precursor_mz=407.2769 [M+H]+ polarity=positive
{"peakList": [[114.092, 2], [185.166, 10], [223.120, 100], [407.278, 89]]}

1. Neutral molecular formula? C20H34N6O3
2. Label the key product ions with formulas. 223.120 C10H15N4O2+; 185.166 C10H21N2O+
3. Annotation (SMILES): O=C(Nc1cnn(CCN2CCOCC2)c1)N1CCCC(CN2CCOCC2)C1
4. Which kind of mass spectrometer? Bruker timsTOF Pro 2
5. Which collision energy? 20 eV
6. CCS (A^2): 199.9
